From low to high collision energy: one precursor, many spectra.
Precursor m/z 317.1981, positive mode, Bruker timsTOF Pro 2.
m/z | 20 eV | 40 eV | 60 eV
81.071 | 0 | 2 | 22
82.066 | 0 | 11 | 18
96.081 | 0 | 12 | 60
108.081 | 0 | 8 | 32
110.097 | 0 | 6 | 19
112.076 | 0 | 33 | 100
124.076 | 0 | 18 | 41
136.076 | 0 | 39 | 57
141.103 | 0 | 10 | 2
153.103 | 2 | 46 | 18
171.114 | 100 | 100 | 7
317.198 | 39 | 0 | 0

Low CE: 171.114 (C8H15N2O2+) most intense. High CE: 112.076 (C6H10NO+) most intense.
Q: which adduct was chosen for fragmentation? [M+H]+. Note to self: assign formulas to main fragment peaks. 171.114 C8H15N2O2+; 153.103 C8H13N2O+; 136.076 C8H10NO+; 124.076 C7H10NO+; 112.076 C6H10NO+; 110.097 C7H12N+; 108.081 C7H10N+; 96.081 C6H10N+. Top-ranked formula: C17H24N4O2. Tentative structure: Cn1c(CCN2CCCC(O)(CC(N)=O)C2)nc2ccccc21.
